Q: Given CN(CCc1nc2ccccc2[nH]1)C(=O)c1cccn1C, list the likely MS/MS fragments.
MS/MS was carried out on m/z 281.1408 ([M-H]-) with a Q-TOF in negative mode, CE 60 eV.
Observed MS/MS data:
mass	relative abundance	Ion
130.052	100	C8H6N2-
131.061	45	C8H7N2-
143.059	34	C9H7N2-
80.051	29	C5H6N-
141.047	16
117.044	10	C7H5N2-
